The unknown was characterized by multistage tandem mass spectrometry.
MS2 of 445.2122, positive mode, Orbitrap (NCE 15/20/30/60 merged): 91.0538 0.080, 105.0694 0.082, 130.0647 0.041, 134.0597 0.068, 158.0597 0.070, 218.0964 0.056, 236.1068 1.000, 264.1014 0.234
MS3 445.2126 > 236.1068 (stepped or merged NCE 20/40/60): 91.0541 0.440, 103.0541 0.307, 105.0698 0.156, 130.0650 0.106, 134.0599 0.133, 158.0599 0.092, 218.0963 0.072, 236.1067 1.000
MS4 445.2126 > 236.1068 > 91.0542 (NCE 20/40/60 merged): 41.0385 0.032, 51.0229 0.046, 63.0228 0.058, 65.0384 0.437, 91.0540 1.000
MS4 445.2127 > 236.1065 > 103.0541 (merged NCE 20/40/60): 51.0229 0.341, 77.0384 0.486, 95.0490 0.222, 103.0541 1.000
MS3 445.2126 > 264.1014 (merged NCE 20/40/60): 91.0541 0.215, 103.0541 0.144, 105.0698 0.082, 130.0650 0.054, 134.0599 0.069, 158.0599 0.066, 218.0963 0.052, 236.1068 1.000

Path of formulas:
C27H29N2O4+ -(C11H15NO3)-> C16H14NO+ -(C9H7NO)-> C7H7+
C27H29N2O4+ -(C11H15NO3)-> C16H14NO+ -(C8H7NO)-> C8H7+
C27H29N2O4+ -(C10H15NO2)-> C17H14NO2+
So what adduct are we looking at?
[M+H]+
Empirical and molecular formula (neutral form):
C27H28N2O4
SMILES:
COc1ccc(CCNC(=O)C(Cc2ccccc2)N2Cc3ccccc3C2=O)cc1OC
